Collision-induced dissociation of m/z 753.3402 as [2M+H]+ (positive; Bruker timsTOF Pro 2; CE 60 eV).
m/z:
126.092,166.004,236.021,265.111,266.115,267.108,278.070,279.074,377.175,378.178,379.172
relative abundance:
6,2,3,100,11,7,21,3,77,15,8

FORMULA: C19H25ClN4O2
SMILES: c1(C(C)C)noc(CNc2ccc(C(=O)N3CCCCC3C)c(Cl)c2)n1
